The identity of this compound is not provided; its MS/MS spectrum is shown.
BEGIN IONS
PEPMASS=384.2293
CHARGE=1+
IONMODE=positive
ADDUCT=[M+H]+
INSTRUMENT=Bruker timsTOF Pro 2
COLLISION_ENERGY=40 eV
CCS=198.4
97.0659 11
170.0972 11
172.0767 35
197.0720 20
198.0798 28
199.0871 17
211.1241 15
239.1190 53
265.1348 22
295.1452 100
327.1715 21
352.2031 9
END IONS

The [M+H]+ assignment implies a neutral mass of 384.2293 - 1.0073 = 383.2220 Da.
46 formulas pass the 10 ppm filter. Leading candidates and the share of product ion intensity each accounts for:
C14H31ClFN7O2 +2.2 ppm, 70%
C13H31FN7O3P +2.7 ppm, 80%
C22H29N3O3 +3.0 ppm, 97%
C12H27F2N9O3 +4.0 ppm, 69%
C14H33N5O5S +4.7 ppm, 73%
We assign C22H29N3O3, which fits the MS/MS peaks best (+3.0 ppm; RDBE = 10).
Fragment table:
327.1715 C19H23N2O3+, loss of C3H7N
295.1452 C18H19N2O2+, loss of C4H11NO
265.1348 C17H17N2O+, loss of C5H13NO2
239.1190 C15H15N2O+, loss of C7H15NO2
198.0798 C12H10N2O+, loss of C10H20NO2
Rough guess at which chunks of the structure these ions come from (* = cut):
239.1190 *C(=O)c1c2c(nc3ccccc13)CCN(CC)C2
The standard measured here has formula C22H29N3O3 and structure CCN1CCc2nc3ccccc3c(C(=O)NCC3(OC)CCOCC3)c2C1.
